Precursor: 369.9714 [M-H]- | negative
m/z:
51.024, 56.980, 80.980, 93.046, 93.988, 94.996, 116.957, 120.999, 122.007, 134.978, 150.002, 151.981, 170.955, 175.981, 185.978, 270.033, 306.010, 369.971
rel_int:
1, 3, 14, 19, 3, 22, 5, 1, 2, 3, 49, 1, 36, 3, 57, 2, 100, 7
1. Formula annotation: C13H10ClN3O4S2
2. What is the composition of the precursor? C13H9ClN3O4S2-
3. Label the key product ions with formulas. 306.010 C13H9ClN3O2S-, 185.978 C7H5ClNOS-, 150.002 C7H4NOS-
4. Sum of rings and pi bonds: 10
5. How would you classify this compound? Organic acids and derivatives > Carboxylic acids and derivatives > Amino acids, peptides, and analogues
6. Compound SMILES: CN1C(C(=O)Nc2ccccn2)=C(O)c2sc(Cl)cc2S1(=O)=O
7. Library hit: Lornoxicam
8. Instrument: Orbitrap ID-X, MSn scans merged into one pseudo-MS2
9. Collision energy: NCE 15/20/40/60 merged
